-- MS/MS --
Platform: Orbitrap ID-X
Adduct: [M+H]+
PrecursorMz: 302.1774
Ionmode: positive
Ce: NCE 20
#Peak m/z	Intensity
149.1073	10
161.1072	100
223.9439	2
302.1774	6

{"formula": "C16H20FN5", "smiles": "CCc1ncnc(NCc2cccnc2N2CCCC2)c1F"}
